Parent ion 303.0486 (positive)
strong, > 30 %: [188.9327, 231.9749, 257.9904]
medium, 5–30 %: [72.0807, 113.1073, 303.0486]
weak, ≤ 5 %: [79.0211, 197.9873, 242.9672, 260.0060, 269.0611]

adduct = [M+H]+
neutral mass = 302.0411
candidate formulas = C13H16Cl2N2S (+0.7 ppm), C11H18Cl2FO2P (+2.6 ppm), C11H6F4N4O2 (-4.5 ppm); 37 CHNOPSFCl formulas within 5 ppm
formula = C13H16Cl2N2S
neutral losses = C2H7N (dimethylamine or ethylamine) to 257.9904
smiles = CCN1CCN(C(=S)c2ccc(Cl)c(Cl)c2)CC1
instrument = Orbitrap ID-X
collision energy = 30% (normalized)
